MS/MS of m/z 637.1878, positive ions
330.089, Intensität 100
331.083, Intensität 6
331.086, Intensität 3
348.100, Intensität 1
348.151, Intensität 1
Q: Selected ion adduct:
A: [2M+Na]+
Q: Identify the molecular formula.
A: C14H17N3O3S
Q: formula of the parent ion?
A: C28H34N6NaO6S2+
Q: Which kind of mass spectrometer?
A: Bruker timsTOF Pro 2
Q: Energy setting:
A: 20 eV
Q: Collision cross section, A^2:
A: 242.7
